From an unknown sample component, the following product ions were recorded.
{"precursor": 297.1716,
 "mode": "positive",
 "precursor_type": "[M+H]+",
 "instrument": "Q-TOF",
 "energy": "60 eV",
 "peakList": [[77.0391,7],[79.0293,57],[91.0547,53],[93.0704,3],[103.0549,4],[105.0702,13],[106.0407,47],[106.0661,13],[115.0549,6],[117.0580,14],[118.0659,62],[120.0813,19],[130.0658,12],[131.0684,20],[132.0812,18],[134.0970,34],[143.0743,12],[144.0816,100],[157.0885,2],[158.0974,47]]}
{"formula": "C17H20N4O", "smiles": "CCC1CN(C)c2ccccc2CN1C(=O)c1cnccn1"}
